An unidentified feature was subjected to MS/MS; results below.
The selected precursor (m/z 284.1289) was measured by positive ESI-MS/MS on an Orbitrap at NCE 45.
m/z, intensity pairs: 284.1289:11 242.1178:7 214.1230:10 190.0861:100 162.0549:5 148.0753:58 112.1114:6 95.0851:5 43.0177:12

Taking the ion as [M+H-H2O]+, the neutral mass is 284.1289 + 17.0033 = 301.1322 Da.
Note: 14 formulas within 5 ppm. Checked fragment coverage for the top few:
C10H25ClN3O3P -0.1 ppm, 66%
C10H19N7O2S +0.3 ppm, 92%
C14H20FNO5 -1.2 ppm, 92%
C8H21FN5O4P +2.2 ppm, 97%
C17H19NO4 +2.6 ppm, 97%
Rather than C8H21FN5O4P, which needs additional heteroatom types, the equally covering C17H19NO4 is selected (+2.6 ppm, RDBE 9).
Proposed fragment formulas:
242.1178 C15H16NO2+, loss of C2H2O
214.1230 C14H16NO+, loss of C3H2O2
190.0861 C11H12NO2+, loss of C6H6O
148.0753 C9H10NO+, loss of C8H8O2
43.0177 C2H3O+, loss of C15H15NO2
Spectrum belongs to 3-[(3-acetylphenyl)carbamoyl]bicyclo[2.2.1]heptane-2-carboxylic acid (C17H19NO4); structure given as CC(=O)c1cccc(NC(=O)C2C3CCC(C3)C2C(=O)O)c1.
